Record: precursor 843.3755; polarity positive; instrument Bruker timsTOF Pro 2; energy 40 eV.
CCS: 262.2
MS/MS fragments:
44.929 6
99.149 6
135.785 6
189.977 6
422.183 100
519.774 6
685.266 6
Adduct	[2M+H]+
Formula	C19H22F3N7O
